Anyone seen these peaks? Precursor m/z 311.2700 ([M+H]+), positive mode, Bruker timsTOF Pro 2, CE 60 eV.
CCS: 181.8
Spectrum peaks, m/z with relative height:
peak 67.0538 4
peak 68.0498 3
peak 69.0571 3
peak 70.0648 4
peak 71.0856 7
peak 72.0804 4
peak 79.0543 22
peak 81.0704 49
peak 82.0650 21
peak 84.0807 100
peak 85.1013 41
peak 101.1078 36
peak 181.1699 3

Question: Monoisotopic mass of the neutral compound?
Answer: 310.2620
Question: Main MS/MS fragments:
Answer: 101.1078 C5H13N2+; 85.1013 C6H13+; 84.0807 C5H10N+; 81.0704 C6H9+; 79.0543 C6H7+
Question: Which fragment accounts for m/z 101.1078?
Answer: C5H13N2+
Question: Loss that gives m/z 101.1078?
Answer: C13H22O2
Question: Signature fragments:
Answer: 70.0648 = pyrrolinium (proline/pyrrolidine immonium)
Question: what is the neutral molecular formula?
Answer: C18H34N2O2
Question: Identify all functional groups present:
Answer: amide; pyrrolidine
Question: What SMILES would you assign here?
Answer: C1CN(C(=O)C(C)(C)C(C)C)CC1CNC(=O)CCC(C)C
